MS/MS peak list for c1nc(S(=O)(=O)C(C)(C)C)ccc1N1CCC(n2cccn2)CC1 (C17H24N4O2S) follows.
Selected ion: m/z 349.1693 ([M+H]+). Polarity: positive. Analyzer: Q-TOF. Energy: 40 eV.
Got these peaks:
134.0966, 0.03
153.0122, 0.07 C6H5N2OS+
159.0922, 0.08 C10H11N2+
161.1076, 0.07 C10H13N2+
179.0278, 0.04 C8H7N2OS+
179.0636, 0.04 C9H11N2S+
192.0351, 0.02 C9H8N2OS+
206.0511, 0.05 C10H10N2OS+
207.0594, 1.00 C10H11N2OS+
209.0566, 0.05
229.1454, 0.03 C13H17N4+
275.0966, 0.35 C13H15N4OS+
277.0936, 0.03
CCS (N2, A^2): 185.1
